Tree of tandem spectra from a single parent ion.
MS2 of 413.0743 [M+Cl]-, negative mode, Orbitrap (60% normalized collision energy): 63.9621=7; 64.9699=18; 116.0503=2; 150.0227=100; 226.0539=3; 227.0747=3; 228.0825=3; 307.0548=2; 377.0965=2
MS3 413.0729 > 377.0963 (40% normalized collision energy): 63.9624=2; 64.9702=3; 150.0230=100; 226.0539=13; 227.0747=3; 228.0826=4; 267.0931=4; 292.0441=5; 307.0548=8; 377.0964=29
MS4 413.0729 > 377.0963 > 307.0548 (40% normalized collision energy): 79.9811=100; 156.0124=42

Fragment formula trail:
C18H19ClFN2O4S- -(ClH)-> C18H18FN2O4S- -(CH7FO2)-> C17H11N2O2S-
Question: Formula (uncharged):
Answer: C18H19FN2O4S
Question: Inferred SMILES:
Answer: Cc1cc(NC(=O)c2cccc(S(=O)(=O)NC3CCOC3)c2)ccc1F
